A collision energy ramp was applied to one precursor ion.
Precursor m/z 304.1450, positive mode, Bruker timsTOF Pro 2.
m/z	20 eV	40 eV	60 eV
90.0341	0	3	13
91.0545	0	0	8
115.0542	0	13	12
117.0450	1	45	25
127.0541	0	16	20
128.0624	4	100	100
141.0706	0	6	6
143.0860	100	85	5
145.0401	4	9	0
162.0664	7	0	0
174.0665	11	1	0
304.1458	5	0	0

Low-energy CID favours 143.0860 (C11H11+), whereas high-energy CID favours 128.0624 (C10H8+).
1. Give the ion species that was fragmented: [M+H]+
2. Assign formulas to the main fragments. 174.0665 C9H8N3O+, 143.0860 C11H11+, 128.0624 C10H8+, 127.0541 C10H7+, 117.0450 C7H5N2+, 115.0542 C9H7+, 90.0341 C6H4N+
3. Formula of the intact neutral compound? C19H17N3O
4. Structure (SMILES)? c1(C#N)ccc(C(=O)NC2C3CCc4ccccc4C32)nc1C
